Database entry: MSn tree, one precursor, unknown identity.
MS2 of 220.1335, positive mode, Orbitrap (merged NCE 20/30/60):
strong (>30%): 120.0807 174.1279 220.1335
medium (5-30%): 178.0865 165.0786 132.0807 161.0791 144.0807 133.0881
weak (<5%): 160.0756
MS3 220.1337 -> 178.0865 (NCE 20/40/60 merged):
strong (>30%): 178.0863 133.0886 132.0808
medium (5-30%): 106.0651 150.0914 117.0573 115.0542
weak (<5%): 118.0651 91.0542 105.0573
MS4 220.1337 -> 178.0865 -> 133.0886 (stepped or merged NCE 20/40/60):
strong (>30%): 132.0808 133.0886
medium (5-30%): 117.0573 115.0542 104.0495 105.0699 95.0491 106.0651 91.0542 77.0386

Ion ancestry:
C13H18NO2+ -(C3H6)-> C10H12NO2+ -(CHO2)-> C9H11N+
{"adduct": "[M+H]+", "formula": "C13H17NO2", "class": "Phenylpropanoids and polyketides / Phenylpropanoic acids", "smiles": "C=C(C)CNc1ccc(C(C)C(=O)O)cc1", "name": "alminoprofen"}
